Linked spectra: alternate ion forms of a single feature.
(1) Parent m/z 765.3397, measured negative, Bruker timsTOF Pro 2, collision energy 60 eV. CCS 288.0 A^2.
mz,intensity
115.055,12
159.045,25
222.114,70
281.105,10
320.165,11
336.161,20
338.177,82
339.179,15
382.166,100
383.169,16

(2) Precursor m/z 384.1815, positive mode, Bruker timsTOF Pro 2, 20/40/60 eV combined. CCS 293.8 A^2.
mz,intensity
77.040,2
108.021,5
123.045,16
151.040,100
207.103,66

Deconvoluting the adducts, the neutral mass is 383.1735 from 765.3397 as [2M-H]-; 383.1742 from 384.1815 as [M+H]+.
1. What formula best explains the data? C22H25NO5
2. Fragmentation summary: from the [2M-H]- precursor, 382.166 C22H24NO5-; 338.177 C21H24NO3-; 336.161 C21H22NO3-; 222.114 C12H16NO3-; 159.045 C10H7O2-
3. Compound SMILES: COc1cc(C(=O)NC2(C(=O)O)Cc3ccccc3C2)ccc1OCC(C)C
